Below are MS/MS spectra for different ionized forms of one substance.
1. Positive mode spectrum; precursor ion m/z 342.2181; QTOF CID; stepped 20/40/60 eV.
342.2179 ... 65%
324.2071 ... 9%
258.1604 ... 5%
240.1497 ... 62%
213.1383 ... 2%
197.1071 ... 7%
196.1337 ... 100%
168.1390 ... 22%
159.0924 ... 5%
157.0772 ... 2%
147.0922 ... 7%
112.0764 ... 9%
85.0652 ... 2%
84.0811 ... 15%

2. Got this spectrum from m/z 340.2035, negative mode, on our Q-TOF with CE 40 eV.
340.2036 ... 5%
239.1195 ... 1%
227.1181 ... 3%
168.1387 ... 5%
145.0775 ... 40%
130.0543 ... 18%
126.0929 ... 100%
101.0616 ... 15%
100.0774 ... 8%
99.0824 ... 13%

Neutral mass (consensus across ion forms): 341.2108 from 342.2181 as [M+H]+; 341.2108 from 340.2035 as [M-H]-
Q: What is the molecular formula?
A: C20H27N3O2
Q: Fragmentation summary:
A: from the [M-H]- precursor, 145.0775 C9H9N2-; 130.0543 C8H6N2-; 126.0929 C7H12NO-; 100.0774 C5H10NO-; 99.0824 C6H11O-
Q: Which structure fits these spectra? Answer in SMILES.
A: Cn1ccc2ccc(NC(=O)C3CCCN(C(=O)C(C)(C)C)C3)cc21
